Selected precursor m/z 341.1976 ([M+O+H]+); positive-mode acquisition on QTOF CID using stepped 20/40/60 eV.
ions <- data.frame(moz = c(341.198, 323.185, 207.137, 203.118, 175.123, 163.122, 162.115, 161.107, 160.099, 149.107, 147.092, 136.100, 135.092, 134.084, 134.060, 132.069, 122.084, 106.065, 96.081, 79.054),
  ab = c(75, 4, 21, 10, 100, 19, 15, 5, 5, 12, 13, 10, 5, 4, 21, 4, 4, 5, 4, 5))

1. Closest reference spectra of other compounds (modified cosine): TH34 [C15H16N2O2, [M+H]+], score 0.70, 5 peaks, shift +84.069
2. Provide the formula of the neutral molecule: C19H24N4O
3. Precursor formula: C19H25N4O2+
4. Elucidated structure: NC(=O)c1cccc(CN2CCCC2c2nc3c([nH]2)CCCC3)c1
5. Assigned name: 3-{[2-(4,5,6,7-tetrahydro-1H-1,3-benzodiazol-2-yl)pyrrolidin-1-yl]methyl}benzamide
